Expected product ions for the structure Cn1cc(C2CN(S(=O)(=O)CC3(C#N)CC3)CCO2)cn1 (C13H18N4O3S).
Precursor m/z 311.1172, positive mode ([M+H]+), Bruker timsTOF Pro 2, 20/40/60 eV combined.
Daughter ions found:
80.0500 150
83.0608 448
86.0604 71
95.0612 183
98.0609 87
107.0614 185
109.0769 317
111.0562 410
122.0738 64
123.0798 95
123.0926 60
125.0716 128
136.0879 530
165.1029 141
166.0991 117
167.1059 977
187.0540 80
229.0647 139
247.1556 272
311.1175 999
Ion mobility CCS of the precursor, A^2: 170.8
